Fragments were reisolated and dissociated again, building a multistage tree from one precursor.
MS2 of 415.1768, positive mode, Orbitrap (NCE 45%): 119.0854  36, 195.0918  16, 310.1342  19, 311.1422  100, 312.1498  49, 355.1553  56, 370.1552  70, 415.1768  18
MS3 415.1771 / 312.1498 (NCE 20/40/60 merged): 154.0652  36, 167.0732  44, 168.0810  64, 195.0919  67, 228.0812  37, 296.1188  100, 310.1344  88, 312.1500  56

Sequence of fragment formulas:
C24H23N4O3+, minus C3H5NO3 gives C21H18N3+
PRECURSOR_TYPE:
[M+H]+
Molecular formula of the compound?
C24H22N4O3
Structure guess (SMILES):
Cc1cc(C(N)=O)ccc1-n1c(CCC(=O)O)ccc1-c1ccc(-n2ccnc2)cc1
